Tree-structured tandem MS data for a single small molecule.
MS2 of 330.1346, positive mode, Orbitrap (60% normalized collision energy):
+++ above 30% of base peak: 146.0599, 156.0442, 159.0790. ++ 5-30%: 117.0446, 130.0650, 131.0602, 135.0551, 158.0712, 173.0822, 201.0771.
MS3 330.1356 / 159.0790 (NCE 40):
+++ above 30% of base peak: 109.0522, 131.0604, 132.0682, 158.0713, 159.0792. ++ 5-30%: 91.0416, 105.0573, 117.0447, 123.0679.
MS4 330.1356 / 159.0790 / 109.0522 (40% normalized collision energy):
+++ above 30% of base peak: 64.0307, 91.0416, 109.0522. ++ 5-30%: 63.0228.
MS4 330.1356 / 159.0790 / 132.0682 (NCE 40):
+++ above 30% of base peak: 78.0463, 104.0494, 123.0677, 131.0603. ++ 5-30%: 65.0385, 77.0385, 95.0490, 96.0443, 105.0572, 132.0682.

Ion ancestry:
C19H16N5O+, minus C10H7N2O gives C9H9N3+, minus CHN gives C8H8N2+
Question: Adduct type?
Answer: [M+H]+
Question: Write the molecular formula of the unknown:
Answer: C19H15N5O
Question: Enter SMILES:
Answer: O=C(NCc1ccnc(-n2ccnc2)c1)c1cncc2ccccc12
